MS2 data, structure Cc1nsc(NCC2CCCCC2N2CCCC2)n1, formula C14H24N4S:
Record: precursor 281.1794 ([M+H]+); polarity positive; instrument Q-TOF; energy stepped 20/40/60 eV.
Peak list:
281.1800	100	C14H25N4S+
116.0281	34	C3H6N3S+
210.1065	28	C10H16N3S+
95.0859	24	C7H11+
128.0282	13	C4H6N3S+
75.0016	11
166.1594	10	C11H20N+
72.0812	9	C4H10N+
84.0811	9	C5H10N+
67.0547	6	C5H7+
74.0064	5
87.0016	4	C2H3N2S+
93.0701	4	C7H9+
Collision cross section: 161.3
